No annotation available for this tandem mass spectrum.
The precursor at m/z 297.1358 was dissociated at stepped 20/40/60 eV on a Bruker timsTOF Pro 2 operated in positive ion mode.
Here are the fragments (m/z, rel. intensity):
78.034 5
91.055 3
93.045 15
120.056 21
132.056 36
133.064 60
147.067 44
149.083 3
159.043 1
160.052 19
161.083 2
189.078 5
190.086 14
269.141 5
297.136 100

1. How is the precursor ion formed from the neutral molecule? [M+H]+
2. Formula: C16H16N4O2
3. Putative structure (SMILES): Cc1ccccc1OCC(=O)NCc1nnc2ccccn12
